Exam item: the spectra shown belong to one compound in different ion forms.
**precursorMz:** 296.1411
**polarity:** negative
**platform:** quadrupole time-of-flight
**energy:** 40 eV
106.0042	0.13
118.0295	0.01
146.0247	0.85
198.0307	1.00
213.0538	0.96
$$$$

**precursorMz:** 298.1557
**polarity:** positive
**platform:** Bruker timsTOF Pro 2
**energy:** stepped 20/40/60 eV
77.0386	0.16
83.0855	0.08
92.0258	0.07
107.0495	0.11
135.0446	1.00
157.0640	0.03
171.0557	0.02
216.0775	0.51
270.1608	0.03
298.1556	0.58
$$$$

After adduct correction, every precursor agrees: 297.1484 from 296.1411 as [M-H]-; 297.1484 from 298.1557 as [M+H]+.
- Give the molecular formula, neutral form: C17H19N3O2
- Assign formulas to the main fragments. from the [M-H]- precursor, 213.0538 C11H7N3O2-, 198.0307 C10H4N3O2-, 106.0042 C4N3O-
- Can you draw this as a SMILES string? C1CCCCC1Nc1oc(-c2ccc(OC)cc2)nc1C#N
- What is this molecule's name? 5-(cyclohexylamino)-2-(4-methoxyphenyl)-1,3-oxazole-4-carbonitrile
